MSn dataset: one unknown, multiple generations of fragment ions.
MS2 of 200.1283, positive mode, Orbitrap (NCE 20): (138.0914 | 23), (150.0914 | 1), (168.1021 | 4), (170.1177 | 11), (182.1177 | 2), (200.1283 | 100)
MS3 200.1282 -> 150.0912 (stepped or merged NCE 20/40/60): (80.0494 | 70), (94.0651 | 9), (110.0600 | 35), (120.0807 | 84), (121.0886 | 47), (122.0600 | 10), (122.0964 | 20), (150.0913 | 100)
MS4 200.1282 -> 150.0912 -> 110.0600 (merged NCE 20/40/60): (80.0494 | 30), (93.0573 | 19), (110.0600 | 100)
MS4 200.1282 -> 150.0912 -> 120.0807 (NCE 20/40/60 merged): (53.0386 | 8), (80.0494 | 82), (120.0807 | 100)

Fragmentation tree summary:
C10H18NO3+ -(CH6O2)-> C9H12NO+ -(C3H4)-> C6H8NO+
C10H18NO3+ -(CH6O2)-> C9H12NO+ -(CH2O)-> C8H10N+
1. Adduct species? [M+H]+
2. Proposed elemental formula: C10H17NO3
3. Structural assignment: COCC1(CO)C(=O)C2CCN1CC2
